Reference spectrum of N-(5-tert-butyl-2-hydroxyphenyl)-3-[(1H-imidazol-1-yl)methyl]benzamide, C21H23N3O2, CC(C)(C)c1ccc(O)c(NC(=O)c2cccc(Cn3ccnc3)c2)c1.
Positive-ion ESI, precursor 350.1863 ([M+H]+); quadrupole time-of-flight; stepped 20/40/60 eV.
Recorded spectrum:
**Big peaks (over 30%)** 350.1881
**Mid-size peaks (5 to 30%)** 89.0394 / 90.0472 / 118.0421 / 185.0721 / 209.0630 / 226.0873 / 282.1499
CCS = 202.7
